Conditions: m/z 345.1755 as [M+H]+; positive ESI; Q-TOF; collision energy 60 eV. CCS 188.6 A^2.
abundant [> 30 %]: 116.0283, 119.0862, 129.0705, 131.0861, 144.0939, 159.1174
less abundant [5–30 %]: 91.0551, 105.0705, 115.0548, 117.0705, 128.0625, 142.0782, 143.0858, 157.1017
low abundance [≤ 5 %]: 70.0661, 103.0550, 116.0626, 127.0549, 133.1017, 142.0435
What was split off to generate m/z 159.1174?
C6H10N4OS
MolecularFormula:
C18H24N4OS
2D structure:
Cc1cc(C)cc(C2CCCN2C(=O)CCSc2nnc(C)[nH]2)c1
